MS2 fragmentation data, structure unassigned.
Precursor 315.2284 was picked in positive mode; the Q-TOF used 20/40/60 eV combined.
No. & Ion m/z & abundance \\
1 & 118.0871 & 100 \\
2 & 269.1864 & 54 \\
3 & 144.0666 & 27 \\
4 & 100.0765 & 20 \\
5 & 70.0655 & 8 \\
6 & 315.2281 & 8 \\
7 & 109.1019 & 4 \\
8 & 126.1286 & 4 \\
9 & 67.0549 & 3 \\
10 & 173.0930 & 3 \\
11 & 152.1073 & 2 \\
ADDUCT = [M+H]+
DIAGNOSTIC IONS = 100.0765 = methylene-morpholinium
FORMULA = C16H30N2O4
GROUPS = alcohol, urea, morpholine
SMILES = CCOC(CCNC(=O)N1CCOCC1CO)C1CCCC1
